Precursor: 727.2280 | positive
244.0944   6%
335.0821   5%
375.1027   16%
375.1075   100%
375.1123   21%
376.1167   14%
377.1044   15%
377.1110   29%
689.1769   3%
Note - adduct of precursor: [2M+Na]+
Neutral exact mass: 352.1190
Molecular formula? C17H21ClN2O4
Major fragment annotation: 244.0944 C12H15NNaO3+
Structure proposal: CCCC(=O)N1CCCC(C(=O)Nc2ccc(Cl)c(C(=O)O)c2)C1
Which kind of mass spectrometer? Bruker timsTOF Pro 2
Which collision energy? 40 eV
CCS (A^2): 249.9
